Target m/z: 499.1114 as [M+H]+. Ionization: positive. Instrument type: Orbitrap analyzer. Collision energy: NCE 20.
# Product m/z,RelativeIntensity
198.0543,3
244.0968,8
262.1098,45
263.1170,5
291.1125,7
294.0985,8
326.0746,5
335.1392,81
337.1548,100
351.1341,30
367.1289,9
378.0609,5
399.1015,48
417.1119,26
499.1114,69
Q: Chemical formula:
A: C23H22N4O5S2
Q: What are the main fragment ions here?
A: 399.1015 C20H19N2O5S+; 337.1548 C20H21N2O3+; 335.1392 C20H19N2O3+
Q: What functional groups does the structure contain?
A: ester; lactam; aniline nitrogen; sulfonamide; benzene ring; thiazole
Q: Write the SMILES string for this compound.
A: CCOC(=O)C1(C)C=C(Nc2ccc(S(=O)(=O)Nc3nccs3)cc2)C(=O)N1c1ccccc1
